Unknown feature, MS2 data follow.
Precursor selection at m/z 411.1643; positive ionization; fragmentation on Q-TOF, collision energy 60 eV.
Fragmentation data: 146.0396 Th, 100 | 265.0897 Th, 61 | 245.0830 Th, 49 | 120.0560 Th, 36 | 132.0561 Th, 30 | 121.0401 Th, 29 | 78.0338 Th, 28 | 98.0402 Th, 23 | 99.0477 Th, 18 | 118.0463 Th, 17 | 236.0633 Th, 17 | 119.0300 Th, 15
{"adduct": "[M+H]+", "formula": "C19H21F3N4O3", "smiles": "O=C(CCOCC1CC1)N1CCC(c2nc(-c3cccnc3)no2)(C(F)(F)F)C1"}
